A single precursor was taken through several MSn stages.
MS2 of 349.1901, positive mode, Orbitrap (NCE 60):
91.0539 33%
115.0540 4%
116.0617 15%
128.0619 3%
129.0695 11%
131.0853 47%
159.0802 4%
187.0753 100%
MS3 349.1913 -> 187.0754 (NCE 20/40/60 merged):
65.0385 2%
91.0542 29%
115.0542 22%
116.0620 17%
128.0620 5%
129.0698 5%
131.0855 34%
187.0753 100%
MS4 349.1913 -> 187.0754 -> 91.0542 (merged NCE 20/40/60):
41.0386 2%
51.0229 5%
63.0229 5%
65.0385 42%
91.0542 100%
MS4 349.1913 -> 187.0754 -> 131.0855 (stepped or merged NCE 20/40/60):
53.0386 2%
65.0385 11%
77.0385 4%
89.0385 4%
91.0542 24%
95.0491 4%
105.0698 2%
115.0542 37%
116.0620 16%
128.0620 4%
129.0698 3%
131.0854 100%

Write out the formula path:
C22H25N2O2+ -(C10H14N2)-> C12H11O2+ -(C5H4O2)-> C7H7+
C22H25N2O2+ -(C10H14N2)-> C12H11O2+ -(C2O2)-> C10H11+
1. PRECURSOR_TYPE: [M+H]+
2. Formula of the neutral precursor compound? C22H24N2O2
3. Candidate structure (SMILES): Cc1ccc(C)c2c(C)c(C(=O)N3CC(N)C(c4ccccc4)C3)oc12
